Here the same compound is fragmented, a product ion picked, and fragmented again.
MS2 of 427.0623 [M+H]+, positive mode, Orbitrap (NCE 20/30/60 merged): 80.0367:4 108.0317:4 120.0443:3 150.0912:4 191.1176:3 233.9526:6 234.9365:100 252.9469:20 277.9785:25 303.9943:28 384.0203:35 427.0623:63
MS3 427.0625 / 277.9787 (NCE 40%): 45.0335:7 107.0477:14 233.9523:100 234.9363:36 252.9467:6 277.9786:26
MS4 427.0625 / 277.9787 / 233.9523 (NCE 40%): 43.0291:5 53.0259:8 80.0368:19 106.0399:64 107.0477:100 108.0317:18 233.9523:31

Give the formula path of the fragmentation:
C16H20IN4O2+, minus C9H11NO gives C7H9IN3O+, minus C2H4O gives C5H5IN3+
1. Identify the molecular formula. C16H19IN4O2
2. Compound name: (4-iodo-1-methyl-1H-pyrazol-5-yl)[4-(2-methoxyphenyl)piperazin-1-yl]methanone
3. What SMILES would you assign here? COc1ccccc1N1CCN(C(=O)c2c(I)cnn2C)CC1
